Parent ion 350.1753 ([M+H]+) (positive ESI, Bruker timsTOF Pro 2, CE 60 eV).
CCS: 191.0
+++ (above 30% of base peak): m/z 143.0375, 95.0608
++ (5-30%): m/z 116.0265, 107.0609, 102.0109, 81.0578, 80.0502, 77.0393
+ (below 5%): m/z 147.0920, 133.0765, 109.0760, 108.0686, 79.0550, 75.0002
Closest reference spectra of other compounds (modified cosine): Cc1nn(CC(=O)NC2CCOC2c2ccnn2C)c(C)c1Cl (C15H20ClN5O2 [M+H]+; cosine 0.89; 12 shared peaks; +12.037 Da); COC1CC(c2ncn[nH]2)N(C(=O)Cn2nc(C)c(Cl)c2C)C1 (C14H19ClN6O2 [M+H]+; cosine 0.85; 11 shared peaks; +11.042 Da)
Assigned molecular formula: C17H24ClN5O
Detected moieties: amide; pyrrolidine; pyrazole; aryl chloride
Which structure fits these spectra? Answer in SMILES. Cc1nn(CC(=O)N2CC(c3cnn(C)c3)C(C)(C)C2)c(C)c1Cl
